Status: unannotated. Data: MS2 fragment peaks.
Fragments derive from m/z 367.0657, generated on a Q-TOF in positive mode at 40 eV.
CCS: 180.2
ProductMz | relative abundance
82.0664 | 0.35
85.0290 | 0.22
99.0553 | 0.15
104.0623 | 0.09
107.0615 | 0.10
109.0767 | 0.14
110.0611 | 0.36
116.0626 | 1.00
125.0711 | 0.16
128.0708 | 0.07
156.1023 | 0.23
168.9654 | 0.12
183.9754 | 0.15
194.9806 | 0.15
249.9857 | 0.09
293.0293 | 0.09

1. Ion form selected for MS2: [M+H]+
2. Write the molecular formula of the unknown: C16H19BrN2O3
3. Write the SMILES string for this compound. c1cc(Br)ccc1C1C(=O)NCCN1C(=O)C1CC1OCC
